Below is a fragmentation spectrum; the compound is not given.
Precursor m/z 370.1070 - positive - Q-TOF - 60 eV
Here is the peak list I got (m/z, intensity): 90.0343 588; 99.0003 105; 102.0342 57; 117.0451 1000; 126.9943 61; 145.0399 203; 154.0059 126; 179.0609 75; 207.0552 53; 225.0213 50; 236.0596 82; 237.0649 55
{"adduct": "[M+H]+", "precursor_ion": "C18H17ClN5O2+", "formula": "C18H16ClN5O2", "smiles": "CCC1CN(C(=O)c2cccc(-n3cnnn3)c2)c2cccc(Cl)c2O1"}
